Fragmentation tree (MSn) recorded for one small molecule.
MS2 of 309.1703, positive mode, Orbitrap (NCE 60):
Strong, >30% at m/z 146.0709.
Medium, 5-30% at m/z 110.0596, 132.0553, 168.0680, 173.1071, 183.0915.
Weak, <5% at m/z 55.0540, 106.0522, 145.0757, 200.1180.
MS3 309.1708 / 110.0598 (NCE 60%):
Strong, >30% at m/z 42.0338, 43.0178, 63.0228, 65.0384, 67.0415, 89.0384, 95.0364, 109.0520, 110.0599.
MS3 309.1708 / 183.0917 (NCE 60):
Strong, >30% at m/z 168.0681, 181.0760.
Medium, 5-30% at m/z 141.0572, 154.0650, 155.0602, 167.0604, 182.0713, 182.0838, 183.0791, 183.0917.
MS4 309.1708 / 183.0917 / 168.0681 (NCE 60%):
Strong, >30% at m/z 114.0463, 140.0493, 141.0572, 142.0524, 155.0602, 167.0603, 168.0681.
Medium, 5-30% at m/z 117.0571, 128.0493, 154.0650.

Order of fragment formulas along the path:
C18H21N4O+, minus C12H13N3 gives C6H8NO+
C18H21N4O+, minus C6H10N2O gives C12H11N2+, minus CH3 gives C11H8N2+
Adduct	[M+H]+
Formula	C18H20N4O
Smiles	Cc1cc(OCC2CCCN(c3cccnc3C#N)C2)ccn1
